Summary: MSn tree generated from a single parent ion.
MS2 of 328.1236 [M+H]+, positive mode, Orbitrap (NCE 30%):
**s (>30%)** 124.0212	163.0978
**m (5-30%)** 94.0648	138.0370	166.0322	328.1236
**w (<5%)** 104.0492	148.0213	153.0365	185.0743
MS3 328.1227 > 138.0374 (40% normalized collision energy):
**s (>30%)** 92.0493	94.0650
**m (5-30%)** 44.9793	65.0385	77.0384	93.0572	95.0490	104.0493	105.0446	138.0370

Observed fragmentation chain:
C16H18N5OS+ -(C9H10N4O)-> C7H8NS+
Q: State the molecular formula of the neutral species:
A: C16H17N5OS
Q: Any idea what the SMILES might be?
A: CC(C)c1nnc2ccc(SCC(=O)Nc3ccccc3)nn12
